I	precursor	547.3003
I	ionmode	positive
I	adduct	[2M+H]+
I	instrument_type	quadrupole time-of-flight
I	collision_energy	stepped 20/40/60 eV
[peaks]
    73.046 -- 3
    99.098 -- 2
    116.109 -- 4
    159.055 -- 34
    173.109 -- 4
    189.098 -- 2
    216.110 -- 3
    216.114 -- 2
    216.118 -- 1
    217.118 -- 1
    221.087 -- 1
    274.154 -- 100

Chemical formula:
C15H19N3O2
Compound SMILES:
Cc1cccc2c(C(=O)N3CCCOC(C)C3)n[nH]c12
